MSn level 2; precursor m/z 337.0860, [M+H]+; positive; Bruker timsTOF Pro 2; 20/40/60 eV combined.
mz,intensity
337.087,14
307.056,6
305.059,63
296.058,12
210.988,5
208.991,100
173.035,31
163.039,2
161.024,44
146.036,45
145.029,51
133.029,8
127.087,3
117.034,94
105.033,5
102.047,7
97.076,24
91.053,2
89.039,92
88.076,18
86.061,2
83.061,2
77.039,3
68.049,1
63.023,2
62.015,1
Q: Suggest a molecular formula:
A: C15H16N2O5S
Q: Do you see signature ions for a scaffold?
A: 77.039 = phenyl
Q: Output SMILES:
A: COCCN(CCC#N)S(=O)(=O)c1ccc2oc(=O)ccc2c1
